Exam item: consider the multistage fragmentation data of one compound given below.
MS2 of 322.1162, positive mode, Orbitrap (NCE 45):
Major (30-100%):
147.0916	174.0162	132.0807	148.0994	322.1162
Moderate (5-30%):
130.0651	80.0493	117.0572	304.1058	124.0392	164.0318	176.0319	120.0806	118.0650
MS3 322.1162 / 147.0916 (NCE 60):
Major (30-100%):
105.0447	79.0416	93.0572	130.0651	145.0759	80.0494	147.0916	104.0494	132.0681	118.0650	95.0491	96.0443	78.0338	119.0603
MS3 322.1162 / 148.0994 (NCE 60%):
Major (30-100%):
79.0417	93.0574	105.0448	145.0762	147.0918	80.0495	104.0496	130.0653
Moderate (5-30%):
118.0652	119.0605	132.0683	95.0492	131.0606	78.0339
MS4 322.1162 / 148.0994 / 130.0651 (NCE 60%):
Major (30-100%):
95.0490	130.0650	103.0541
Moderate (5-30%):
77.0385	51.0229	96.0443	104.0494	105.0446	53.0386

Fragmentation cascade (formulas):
C16H15F3N3O+, minus C7H4F3NO gives C9H11N2+
C16H15F3N3O+, minus C7H3F3NO gives C9H12N2+, minus H4N gives C9H8N+
What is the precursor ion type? [M+H]+. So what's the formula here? C16H14F3N3O. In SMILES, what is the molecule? C1CCC(c2cccnc2)N1C(=O)c1ccc(C(F)(F)F)nc1.
